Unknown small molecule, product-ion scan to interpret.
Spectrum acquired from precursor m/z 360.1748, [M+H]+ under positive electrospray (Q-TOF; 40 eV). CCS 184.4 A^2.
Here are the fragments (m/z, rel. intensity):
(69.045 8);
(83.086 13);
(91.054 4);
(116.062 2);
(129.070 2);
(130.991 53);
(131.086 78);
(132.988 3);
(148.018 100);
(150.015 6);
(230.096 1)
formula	C19H25N3O2S
smiles	c12cc(C)ccc1C(NS(=O)(=O)c1cnn(C3CCCCC3)c1)CC2
